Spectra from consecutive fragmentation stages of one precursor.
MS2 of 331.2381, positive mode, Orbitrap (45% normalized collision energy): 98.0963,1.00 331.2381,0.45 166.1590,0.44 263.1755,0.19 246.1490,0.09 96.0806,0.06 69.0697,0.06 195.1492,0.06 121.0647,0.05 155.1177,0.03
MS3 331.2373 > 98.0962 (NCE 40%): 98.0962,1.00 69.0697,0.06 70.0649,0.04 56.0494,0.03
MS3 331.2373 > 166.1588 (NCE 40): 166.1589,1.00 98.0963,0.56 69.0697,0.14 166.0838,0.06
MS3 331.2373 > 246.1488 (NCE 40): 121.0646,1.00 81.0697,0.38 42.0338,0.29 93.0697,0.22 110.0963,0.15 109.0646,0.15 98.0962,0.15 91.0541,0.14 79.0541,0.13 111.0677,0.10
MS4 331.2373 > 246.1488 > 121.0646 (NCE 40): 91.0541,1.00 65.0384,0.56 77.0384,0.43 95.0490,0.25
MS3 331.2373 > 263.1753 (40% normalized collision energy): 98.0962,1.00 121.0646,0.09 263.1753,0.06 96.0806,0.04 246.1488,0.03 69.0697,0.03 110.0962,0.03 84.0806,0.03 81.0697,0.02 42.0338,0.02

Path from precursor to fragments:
C20H31N2O2+ -(C14H19NO2)-> C6H12N+
C20H31N2O2+ -(C9H11NO2)-> C11H20N+
C20H31N2O2+ -(C5H11N)-> C15H20NO2+ -(C7H11NO)-> C8H9O+
C20H31N2O2+ -(C5H8)-> C15H23N2O2+
- Which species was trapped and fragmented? [M+H]+
- What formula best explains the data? C20H30N2O2
- Output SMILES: C1(N2CCC(CNC(=O)COc3cccc(C)c3)CC2)CCCC1
